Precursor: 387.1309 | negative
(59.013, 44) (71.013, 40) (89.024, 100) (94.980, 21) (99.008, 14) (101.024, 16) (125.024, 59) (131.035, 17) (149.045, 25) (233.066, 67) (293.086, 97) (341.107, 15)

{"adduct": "[M-H]-", "formula": "C17H24O10", "fragments": "293.086 C11H17O9-, 233.066 C9H13O7-, 149.045 C5H9O5-, 131.035 C5H7O4-, 125.024 C6H5O3-, 89.024 C3H5O3-, 71.013 C3H3O2-, 59.013 C2H3O2-", "diagnostic_ions": "59.013 = acetate or sugar cross-ring ion", "class": "Organic oxygen compounds > Organooxygen compounds > Carbohydrates and carbohydrate conjugates", "smiles": "OCC1(O)COC(OCC2OC(Oc3ccccc3)C(O)C(O)C2O)C1O", "instrument": "Orbitrap ID-X", "collision_energy": "20% (normalized)"}
